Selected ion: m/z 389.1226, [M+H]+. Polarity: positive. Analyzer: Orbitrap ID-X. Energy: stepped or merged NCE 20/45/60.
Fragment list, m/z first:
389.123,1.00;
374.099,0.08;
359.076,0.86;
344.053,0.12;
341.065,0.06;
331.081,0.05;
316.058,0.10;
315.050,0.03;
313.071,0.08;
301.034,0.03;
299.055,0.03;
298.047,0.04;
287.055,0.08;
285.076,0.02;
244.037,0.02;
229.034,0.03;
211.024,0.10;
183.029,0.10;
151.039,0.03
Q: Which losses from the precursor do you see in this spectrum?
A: CH3 (a methyl radical) to 374.099
Q: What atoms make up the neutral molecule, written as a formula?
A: C20H20O8
Q: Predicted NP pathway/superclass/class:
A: Shikimates and Phenylpropanoids / Flavonoids / Flavones
Q: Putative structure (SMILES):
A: COc1ccc(-c2cc(=O)c3c(OC)c(OC)c(OC)c(OC)c3o2)cc1O
Q: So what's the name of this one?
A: 3'-Demethylnobiletin
Q: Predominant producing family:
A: Rutaceae
